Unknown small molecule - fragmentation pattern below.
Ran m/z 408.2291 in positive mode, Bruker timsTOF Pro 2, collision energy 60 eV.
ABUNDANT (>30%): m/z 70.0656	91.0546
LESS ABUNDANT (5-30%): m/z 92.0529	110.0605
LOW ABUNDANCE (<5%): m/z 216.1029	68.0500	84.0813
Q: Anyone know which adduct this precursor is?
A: [M+H]+
Q: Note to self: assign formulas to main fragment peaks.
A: 216.1029 C13H14NO2+, 110.0605 C6H8NO+, 91.0546 C7H7+, 70.0656 C4H8N+
Q: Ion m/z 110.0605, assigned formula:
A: C6H8NO+
Q: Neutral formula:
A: C24H29N3O3
Q: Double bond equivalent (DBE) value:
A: 12
Q: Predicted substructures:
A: amide, benzene ring, pyridine, piperidine, pyrrolidine
Q: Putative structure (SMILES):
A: Cc1cccnc1OC1CCN(C(=O)C2CCCN2C(=O)Cc2ccccc2)CC1
Q: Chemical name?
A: 1-(2-{4-[(3-methylpyridin-2-yl)oxy]piperidine-1-carbonyl}pyrrolidin-1-yl)-2-phenylethan-1-one
